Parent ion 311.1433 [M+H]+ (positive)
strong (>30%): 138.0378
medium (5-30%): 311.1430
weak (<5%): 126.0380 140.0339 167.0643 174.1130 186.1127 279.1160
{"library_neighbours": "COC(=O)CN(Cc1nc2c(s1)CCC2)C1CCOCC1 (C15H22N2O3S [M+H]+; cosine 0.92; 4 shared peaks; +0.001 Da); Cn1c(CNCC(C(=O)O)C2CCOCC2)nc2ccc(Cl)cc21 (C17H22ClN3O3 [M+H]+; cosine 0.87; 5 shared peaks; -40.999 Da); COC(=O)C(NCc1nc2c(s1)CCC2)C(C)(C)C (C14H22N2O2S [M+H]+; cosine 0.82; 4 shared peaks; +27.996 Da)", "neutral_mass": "310.1351", "candidate_formulas": "C15H20ClFN4 (-0.1 ppm), C15H22N2O3S (+2.9 ppm), C12H21ClF2N4O (-3.8 ppm), C12H20F2N2O5 (+6.4 ppm); 35 CHNOPSFCl formulas within 10 ppm", "formula": "C15H22N2O3S", "smiles": "COC(=O)C1(CNCc2nc3c(s2)CCC3)CCOCC1", "instrument": "Bruker timsTOF Pro 2", "collision_energy": "20 eV", "ccs": "173.4"}
